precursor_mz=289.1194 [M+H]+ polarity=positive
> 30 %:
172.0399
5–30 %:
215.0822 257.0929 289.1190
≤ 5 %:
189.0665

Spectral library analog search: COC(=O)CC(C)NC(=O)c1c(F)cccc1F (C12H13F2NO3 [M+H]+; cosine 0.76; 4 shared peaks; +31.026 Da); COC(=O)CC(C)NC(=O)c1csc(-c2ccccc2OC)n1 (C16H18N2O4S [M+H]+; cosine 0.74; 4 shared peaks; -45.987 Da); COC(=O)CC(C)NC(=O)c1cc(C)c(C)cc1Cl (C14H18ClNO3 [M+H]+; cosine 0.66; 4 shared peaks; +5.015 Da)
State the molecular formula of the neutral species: C15H16N2O4
Key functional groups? ester; amide; methoxy; benzene ring
Deduced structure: COC(=O)CC(C)NC(=O)c1ccc(-c2cnco2)cc1
MS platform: Bruker timsTOF Pro 2
Which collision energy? 20 eV
CCS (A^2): 168.6
